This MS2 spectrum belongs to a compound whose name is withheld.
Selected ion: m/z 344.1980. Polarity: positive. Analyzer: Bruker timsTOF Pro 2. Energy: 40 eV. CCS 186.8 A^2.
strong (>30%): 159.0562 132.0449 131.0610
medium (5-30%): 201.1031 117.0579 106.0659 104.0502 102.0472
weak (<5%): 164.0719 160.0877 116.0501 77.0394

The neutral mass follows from [M+H]+ as 344.1980 - 1.0073 = 343.1907 Da.
Considering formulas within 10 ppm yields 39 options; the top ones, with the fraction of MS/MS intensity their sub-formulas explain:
C12H25N9OS +1.3 ppm, 76%
C19H25N3O3 +3.3 ppm, 100%
C13H26N7O2P +6.3 ppm, 76%
C14H23F2N7O -7.3 ppm, 76%
The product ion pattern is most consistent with C19H25N3O3 (mass error +3.3 ppm, RDBE 9).
Product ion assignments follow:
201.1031 C12H13N2O+, loss of C7H13NO2
159.0562 C9H7N2O+, loss of C10H19NO2
132.0449 C8H6NO+, loss of C11H20N2O2
131.0610 C8H7N2+, loss of C11H19NO3
106.0659 C7H8N+, loss of C12H18N2O3
Substructure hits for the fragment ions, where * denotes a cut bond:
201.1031 *C(c1ccccc1)c1noc(CCC)n1
159.0562 *c1nc(C(*)c2ccccc2)no1
132.0449 *C(=O)NC(*)c1ccccc1
106.0659 *NC(*)c1ccccc1
Answer: C19H25N3O3, CCCc1nc(C(NC(=O)COC2CCCC2)c2ccccc2)no1
